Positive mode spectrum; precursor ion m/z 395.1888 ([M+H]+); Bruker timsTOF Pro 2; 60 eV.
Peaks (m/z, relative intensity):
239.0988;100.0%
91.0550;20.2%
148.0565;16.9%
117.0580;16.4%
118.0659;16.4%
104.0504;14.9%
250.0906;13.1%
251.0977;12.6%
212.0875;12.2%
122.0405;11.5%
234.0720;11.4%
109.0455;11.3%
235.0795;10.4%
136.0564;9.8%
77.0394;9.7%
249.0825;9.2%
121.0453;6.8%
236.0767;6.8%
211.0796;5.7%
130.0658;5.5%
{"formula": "C22H23FN4O2", "groups": "alcohol; urea; benzene ring; pyrazole; aryl fluoride", "smiles": "C1CCC1(CO)NC(=O)NCc1cn(-c2ccccc2)nc1-c1ccc(F)cc1"}
